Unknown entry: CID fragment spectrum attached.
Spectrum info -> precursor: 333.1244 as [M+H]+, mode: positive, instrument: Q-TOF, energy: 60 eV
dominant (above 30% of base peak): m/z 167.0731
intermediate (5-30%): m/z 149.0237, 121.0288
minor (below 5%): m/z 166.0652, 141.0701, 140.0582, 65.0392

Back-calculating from [M+H]+, 333.1244 - 1.0073 yields a neutral mass of 332.1171 Da.
Note: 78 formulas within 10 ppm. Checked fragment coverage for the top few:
C17H17FN2O4 -0.3 ppm, 100%
C13H16N8OS +1.0 ppm, 100%
C20H16N2O3 +3.1 ppm, 100%
C10H14F2N8O3 +4.3 ppm, 100%
Rather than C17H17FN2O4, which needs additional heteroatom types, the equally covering C20H16N2O3 is selected (+3.1 ppm, RDBE 14).
Top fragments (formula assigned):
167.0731 C12H9N+, loss of C8H8NO3
166.0652 C12H8N+, loss of C8H9NO3
149.0237 C8H5O3+, loss of C12H12N2
121.0288 C7H5O2+, loss of C13H12N2O
These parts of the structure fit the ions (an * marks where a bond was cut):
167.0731 *C(c1ccccc1)c1ccccn1
166.0652 *C(c1ccccc1)c1ccccn1
149.0237 *C(=O)c1ccc2c(c1)OCO2
121.0288 *c1ccc2c(c1)OCO2
Formula C20H16N2O3 - structure O=C(NC(c1ccccc1)c1ccccn1)c1ccc2c(c1)OCO2.
